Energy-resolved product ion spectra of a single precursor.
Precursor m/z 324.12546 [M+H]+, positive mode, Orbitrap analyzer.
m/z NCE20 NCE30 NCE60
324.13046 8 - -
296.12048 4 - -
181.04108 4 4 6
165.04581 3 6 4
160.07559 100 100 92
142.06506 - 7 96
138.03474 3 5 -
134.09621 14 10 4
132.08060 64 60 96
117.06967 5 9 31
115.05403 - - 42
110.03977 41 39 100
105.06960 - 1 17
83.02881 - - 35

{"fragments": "160.07559 C10H10NO+; 142.06506 C10H8N+; 134.09621 C9H12N+; 132.08060 C9H10N+; 117.06967 C9H9+; 115.05403 C9H7+; 105.06960 C8H9+", "formula": "C17H14FN5O", "smiles": "c1cc(-n2nnc(C(=O)N3CCc4ccccc4C3)n2)ccc1F"}
